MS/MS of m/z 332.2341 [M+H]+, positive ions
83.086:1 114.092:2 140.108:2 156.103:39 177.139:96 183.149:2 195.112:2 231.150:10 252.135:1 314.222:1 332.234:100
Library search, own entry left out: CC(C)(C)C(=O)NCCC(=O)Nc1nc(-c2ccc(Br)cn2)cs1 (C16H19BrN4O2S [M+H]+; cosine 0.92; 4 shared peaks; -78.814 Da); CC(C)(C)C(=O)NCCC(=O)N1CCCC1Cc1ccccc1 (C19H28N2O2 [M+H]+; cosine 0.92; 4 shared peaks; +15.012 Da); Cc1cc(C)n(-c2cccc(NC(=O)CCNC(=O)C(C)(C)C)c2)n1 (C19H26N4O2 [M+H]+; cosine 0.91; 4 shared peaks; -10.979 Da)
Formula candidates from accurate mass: C12H29N9S (+0.5 ppm), C19H29N3O2 (+2.6 ppm), C9H27F2N9O2 (+3.8 ppm), C16H33N3O2S (-7.6 ppm); 14 CHNOPSFCl formulas within 10 ppm
Which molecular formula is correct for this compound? C19H29N3O2
Label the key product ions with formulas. 231.150 C14H19N2O+, 177.139 C11H17N2+, 156.103 C8H14NO2+
Loss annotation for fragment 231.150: C5H11NO
Structure, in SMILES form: CC1CCN(C)c2ccccc2N1C(=O)CCNC(=O)C(C)(C)C
MS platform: Bruker timsTOF Pro 2
CE: 20 eV
Collision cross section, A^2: 176.1
